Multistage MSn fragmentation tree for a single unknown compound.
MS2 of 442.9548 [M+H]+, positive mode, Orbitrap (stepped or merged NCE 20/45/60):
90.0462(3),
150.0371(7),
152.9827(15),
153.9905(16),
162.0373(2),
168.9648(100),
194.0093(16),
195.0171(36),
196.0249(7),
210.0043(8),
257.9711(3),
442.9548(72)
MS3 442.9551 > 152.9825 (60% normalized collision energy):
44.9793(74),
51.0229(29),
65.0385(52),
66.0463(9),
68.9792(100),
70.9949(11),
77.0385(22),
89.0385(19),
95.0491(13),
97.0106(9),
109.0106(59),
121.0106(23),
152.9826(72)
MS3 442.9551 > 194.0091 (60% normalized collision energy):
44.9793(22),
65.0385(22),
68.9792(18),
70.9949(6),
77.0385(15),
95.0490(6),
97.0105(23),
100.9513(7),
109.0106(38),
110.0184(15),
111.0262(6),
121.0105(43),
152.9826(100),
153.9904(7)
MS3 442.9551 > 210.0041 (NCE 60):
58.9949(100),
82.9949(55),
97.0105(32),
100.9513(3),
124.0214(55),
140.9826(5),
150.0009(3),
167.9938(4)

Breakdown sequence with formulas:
C16H16BrN2O2S3+ -(C7H8BrNO2S)-> C9H8NS2+
formula: C16H15BrN2O2S3
smiles: c1(CNS(=O)(=O)c2cc(-c3csc(C)n3)sc2C)ccc(Br)cc1
